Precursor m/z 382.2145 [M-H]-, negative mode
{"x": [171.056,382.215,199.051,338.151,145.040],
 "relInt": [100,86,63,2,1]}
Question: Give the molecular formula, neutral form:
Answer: C22H29N3O3
Question: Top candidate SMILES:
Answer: c1ccc2c(=O)[nH]c(CCC(=O)N3CCC(OC4CCCCC4)CC3)nc2c1
Question: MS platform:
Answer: Bruker timsTOF Pro 2
Question: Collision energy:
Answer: 20/40/60 eV combined
Question: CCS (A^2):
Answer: 195.6
